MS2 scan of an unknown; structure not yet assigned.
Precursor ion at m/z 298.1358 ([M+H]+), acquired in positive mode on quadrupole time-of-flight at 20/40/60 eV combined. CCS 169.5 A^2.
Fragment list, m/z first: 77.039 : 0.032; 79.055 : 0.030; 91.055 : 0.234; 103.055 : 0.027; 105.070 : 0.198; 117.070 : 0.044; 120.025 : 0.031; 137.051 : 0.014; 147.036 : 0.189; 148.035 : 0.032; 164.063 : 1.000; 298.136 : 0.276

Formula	C17H16FN3O
Smiles	OCCC(Nc1ncnc2ccc(F)cc12)c1ccccc1
Name	(3R)-3-[(6-fluoroquinazolin-4-yl)amino]-3-phenylpropan-1-ol
